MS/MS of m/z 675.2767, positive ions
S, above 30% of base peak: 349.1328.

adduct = [2M+Na]+
formula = C19H19FN2O2
fragments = 349.1328 C19H19FN2NaO2+
rdbe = 11
instrument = Bruker timsTOF Pro 2
collision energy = stepped 20/40/60 eV
ccs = 260.0
